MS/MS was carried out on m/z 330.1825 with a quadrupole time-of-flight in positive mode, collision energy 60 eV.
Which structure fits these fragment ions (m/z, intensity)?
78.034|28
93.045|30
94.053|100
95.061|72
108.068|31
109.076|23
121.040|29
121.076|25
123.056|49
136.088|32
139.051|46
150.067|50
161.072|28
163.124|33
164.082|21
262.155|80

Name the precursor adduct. [M+H]+. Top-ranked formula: C18H23N3O3. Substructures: amide, pyridine, morpholine. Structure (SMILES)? CC1(C2CC2)CN(C(=O)c2ccnc(NC(=O)C3CC3)c2)CCO1. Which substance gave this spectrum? N-[4-(2-cyclopropyl-2-methylmorpholine-4-carbonyl)pyridin-2-yl]cyclopropanecarboxamide.
